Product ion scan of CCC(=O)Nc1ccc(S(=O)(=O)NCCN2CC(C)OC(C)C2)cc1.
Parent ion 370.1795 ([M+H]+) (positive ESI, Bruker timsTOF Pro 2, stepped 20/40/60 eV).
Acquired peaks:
108.045/13.9, 128.107/14.5, 142.123/21.3, 148.076/19.8, 156.012/7.0, 212.038/12.8, 370.180/100.0
CCS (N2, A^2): 194.5
